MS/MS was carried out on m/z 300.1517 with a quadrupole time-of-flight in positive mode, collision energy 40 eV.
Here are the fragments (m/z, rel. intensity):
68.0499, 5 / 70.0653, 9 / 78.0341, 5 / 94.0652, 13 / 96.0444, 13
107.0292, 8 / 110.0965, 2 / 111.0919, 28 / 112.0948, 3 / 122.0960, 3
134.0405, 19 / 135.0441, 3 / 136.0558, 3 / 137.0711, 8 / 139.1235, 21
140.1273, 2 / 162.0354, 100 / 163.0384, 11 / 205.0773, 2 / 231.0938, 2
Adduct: [M+H]+
Formula: C17H18FN3O
Smiles: O=C(c1cc2c(F)cccc2[nH]1)N1CCC(N2CC=CC2)C1
